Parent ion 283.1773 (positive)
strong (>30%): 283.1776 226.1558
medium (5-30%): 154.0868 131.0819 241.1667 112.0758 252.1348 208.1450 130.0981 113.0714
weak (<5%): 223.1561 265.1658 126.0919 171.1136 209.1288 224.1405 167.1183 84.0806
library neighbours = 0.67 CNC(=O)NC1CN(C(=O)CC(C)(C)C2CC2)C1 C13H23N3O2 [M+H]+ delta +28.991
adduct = [M+H]+
formula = C13H22N4O3
fragments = 241.1667 C11H21N4O2+; 226.1558 C11H20N3O2+; 154.0868 C8H12NO2+
groups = amide, urea, piperidine
smiles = CNC(=O)NC1CN(C(=O)C2CCCN(C(C)=O)C2)C1
instrument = Bruker timsTOF Pro 2
collision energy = 20 eV
